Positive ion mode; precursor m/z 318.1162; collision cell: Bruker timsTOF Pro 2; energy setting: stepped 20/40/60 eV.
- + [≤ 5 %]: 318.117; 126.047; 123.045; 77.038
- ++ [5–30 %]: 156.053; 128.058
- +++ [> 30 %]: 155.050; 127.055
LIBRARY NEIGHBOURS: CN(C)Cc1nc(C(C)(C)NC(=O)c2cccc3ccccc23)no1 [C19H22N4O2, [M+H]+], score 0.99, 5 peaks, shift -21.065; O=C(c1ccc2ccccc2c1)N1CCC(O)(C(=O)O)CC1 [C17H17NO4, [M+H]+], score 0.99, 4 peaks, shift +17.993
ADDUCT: [M+H]+
FORMULA: C17H19NO3S
RDBE: 9
SMILES: S1(=O)(=O)CCN(C(=O)c2ccc3ccccc3c2)C(C)C1C
